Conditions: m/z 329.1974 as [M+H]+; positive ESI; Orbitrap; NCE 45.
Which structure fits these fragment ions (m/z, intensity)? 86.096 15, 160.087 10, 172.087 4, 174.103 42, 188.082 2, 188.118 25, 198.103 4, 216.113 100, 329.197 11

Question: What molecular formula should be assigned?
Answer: C18H24N4O2
Question: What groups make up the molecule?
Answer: amide; nitrile; pyridine; piperidine; morpholine
Question: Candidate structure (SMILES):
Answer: Cc1cc(C)c(C#N)c(N2CCOC(C(=O)N3CCCCC3)C2)n1
Question: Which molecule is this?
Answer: 4,6-dimethyl-2-[2-(piperidine-1-carbonyl)morpholin-4-yl]pyridine-3-carbonitrile
